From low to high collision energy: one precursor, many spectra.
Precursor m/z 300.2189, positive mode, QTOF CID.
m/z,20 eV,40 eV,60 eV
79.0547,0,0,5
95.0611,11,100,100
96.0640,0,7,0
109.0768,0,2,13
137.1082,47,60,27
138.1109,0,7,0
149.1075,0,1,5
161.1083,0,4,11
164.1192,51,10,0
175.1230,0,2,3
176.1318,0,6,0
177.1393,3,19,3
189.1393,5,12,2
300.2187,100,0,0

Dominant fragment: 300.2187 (C17H26N5+) at low energy, 95.0611 (C5H7N2+) at high energy.
ADDUCT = [M+H]+
FRAGMENTS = 189.1393 C12H17N2+, 177.1393 C11H17N2+, 164.1192 C9H14N3+, 161.1083 C10H13N2+, 137.1082 C8H13N2+, 109.0768 C6H9N2+, 95.0611 C5H7N2+
FORMULA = C17H25N5
SMILES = Cn1nccc1CN1CCCC1c1nc2c(n1C)CCCC2
